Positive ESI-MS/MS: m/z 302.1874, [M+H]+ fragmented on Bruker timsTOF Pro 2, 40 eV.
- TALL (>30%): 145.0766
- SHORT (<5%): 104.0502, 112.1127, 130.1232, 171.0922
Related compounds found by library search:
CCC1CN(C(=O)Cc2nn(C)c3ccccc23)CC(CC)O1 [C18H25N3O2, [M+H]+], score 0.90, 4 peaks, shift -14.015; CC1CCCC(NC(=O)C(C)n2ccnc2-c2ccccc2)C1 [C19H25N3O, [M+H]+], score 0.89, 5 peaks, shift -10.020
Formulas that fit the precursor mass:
C9H25ClFN7O (+2.7 ppm), C8H25FN7O2P (+3.3 ppm), C17H23N3O2 (+3.6 ppm), C12H23F4N3O (+8.0 ppm), C22H23N (-9.7 ppm); 17 CHNOPSFCl formulas within 10 ppm
Candidate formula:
C17H23N3O2
Which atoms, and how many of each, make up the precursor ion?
C17H24N3O2+
Identify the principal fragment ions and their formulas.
145.0766 C9H9N2+; 130.1232 C7H16NO+; 112.1127 C7H14N+
Name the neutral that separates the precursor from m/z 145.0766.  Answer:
C8H15NO2
Which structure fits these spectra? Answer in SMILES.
C(=O)(NCC(O)C(C)C)C(C)n1ccnc1-c1ccccc1
